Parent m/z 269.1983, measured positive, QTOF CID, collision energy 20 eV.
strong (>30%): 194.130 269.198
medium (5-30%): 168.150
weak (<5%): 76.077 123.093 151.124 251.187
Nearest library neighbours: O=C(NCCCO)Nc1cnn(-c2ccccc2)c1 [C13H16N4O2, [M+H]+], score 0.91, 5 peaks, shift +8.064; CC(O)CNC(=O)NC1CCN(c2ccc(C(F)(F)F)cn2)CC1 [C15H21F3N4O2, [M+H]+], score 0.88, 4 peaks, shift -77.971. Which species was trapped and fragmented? [M+H]+. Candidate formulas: C10H25FN4O3 (-0.2 ppm), C13H24N4O2 (+4.1 ppm), C8H25ClN8 (+7.3 ppm), C8H22F2N8 (-9.4 ppm). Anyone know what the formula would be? C13H24N4O2. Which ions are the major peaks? 194.130 C10H16N3O+, 168.150 C9H18N3+, 151.124 C9H15N2+. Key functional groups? alcohol, urea, pyrazole. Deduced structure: Cc1nn(C)c(C)c1CCCNC(=O)NCC(C)O.
